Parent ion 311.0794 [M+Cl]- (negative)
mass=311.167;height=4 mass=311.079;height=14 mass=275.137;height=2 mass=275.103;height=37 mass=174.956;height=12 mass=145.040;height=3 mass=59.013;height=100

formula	C14H16N2O4
fragments	275.103 C14H15N2O4-, 145.040 C8H5N2O-, 59.013 C2H3O2-
neutral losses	ClH (hydrogen chloride) to 275.103
class	1-benzopyrans
smiles	c1(C#N)ccc2c(c1)C(N(O)C(C)=O)C(O)C(C)(C)O2
instrument	Orbitrap ID-X
collision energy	20% (normalized)
